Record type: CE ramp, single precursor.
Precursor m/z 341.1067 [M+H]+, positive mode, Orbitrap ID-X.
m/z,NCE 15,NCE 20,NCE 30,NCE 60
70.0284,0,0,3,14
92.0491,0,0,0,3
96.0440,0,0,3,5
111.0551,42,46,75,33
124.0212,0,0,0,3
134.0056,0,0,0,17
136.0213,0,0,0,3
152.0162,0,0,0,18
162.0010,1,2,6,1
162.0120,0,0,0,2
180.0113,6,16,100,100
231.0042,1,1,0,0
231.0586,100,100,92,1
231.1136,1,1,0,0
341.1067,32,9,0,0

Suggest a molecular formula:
C17H16N4O2S
Annotation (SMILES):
Cc1nccc(OC2CCN(C(=O)c3nc4ccccc4s3)C2)n1
So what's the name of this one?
2-{3-[(2-methylpyrimidin-4-yl)oxy]pyrrolidine-1-carbonyl}-1,3-benzothiazole
